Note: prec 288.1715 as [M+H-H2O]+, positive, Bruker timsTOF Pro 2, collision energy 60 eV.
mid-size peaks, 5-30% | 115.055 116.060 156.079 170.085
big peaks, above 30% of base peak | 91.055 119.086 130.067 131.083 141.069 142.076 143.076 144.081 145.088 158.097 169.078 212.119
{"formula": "C16H23N3O3", "smiles": "Cc1cccc(NC2CCN(CC(=O)NCC(=O)O)CC2)c1"}
